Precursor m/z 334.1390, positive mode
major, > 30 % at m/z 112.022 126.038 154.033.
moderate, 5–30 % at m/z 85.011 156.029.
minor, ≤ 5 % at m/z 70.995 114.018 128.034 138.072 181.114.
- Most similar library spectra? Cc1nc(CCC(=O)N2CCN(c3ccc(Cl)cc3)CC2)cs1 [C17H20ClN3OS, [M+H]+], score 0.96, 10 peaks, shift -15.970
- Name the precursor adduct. [M+H]+
- Formula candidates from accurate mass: C14H21F2N3O2S (-1.6 ppm), C17H20FN3OS (+1.8 ppm), C22H17F2N (-3.5 ppm), C9H24N3O8P (+4.9 ppm), C11H25ClFN3O3S (+8.4 ppm); 53 CHNOPSFCl formulas within 10 ppm
- Which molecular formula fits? C17H20FN3OS
- Give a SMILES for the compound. Cc1nc(CCC(=O)N2CCN(c3ccc(F)cc3)CC2)cs1
- MS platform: Bruker timsTOF Pro 2
- Which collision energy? 40 eV
- CCS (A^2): 183.6
